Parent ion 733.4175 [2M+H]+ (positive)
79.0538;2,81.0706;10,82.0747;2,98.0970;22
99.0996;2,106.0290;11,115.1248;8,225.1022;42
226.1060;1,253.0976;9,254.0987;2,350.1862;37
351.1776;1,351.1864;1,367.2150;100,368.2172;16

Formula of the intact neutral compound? C21H26N4O2. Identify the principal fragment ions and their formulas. 350.1862 C21H24N3O2+; 225.1022 C14H13N2O+; 106.0290 C6H4NO+; 98.0970 C6H12N+; 81.0706 C6H9+. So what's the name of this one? N-(4-aminocyclohexyl)-3-phenyl-2-[(pyridin-3-yl)formamido]propanamide. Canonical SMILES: NC1CCC(NC(=O)C(Cc2ccccc2)NC(=O)c2cccnc2)CC1. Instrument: Bruker timsTOF Pro 2. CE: stepped 20/40/60 eV. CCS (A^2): 283.5.
